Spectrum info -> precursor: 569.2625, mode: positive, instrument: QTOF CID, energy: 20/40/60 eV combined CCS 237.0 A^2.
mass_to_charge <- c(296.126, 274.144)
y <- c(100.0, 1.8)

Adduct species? [2M+Na]+
Molecular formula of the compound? C16H19NO3
Fragment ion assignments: 296.126 C16H19NNaO3+
